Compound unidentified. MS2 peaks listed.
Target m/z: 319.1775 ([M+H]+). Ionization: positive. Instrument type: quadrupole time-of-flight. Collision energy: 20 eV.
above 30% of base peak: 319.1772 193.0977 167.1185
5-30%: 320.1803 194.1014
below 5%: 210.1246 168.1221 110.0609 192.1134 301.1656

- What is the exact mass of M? 318.1692
- Can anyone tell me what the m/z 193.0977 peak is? C10H13N2O2+
- Deduce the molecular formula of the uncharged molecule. C16H22N4O3
- Structure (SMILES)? CCc1ncc(CNC(=O)C2CCCOC2c2nccn2C)o1
